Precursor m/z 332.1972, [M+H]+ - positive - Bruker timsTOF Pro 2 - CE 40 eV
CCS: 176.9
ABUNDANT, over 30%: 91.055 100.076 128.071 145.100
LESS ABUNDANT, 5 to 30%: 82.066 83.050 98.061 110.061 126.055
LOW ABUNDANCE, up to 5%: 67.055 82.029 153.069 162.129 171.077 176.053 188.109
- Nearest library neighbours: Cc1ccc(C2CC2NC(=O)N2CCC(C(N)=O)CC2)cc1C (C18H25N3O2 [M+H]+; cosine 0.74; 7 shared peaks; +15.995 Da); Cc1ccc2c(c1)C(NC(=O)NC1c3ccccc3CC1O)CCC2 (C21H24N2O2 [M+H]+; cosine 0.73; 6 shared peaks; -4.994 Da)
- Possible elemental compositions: C9H27FN7O3P (+0.7 ppm), C18H25N3O3 (+1.0 ppm), C11H25N9OS (-1.1 ppm), C18H28ClF2N (+6.3 ppm), C16H22FN7 (-6.5 ppm); 24 CHNOPSFCl formulas within 10 ppm
- Which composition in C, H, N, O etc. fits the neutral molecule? C18H25N3O3
- Note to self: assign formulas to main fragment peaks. 128.071 C6H10NO2+, 126.055 C6H8NO2+, 110.061 C6H8NO+, 100.076 C5H10NO+, 98.061 C5H8NO+, 91.055 C7H7+, 83.050 C5H7O+, 82.066 C5H8N+
- What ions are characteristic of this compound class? 91.055 = benzyl/tropylium
- Functional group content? amide; urea; benzene ring
- Name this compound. 5-[({[(1R,2S)-2-phenylcyclopentyl]carbamoyl}amino)methyl]oxolane-2-carboxamide
- Structure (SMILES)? NC(=O)C1CCC(CNC(=O)NC2CCCC2c2ccccc2)O1
